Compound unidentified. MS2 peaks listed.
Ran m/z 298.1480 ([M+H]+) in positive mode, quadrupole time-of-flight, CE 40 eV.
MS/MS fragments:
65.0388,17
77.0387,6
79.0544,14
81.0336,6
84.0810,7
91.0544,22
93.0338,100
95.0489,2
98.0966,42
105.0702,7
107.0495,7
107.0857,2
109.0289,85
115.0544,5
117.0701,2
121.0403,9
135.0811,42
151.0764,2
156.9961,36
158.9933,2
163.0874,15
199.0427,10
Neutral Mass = 297.1399
Precursor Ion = C15H24NO3S+
Fragments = 199.0427 C9H11O3S+; 156.9961 C6H5O3S+; 135.0811 C9H11O+; 98.0966 C6H12N+; 93.0338 C6H5O+; 91.0544 C7H7+; 79.0544 C6H7+; 65.0388 C5H5+
Diagnostic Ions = 84.0810 = tetrahydropyridinium (piperidine type), 77.0387 = phenyl
Formula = C15H23NO3S
Rdbe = 5
Groups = sulfonamide; benzene ring; piperidine
Smiles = CCCOc1ccc(S(=O)(=O)N2CCC(C)CC2)cc1
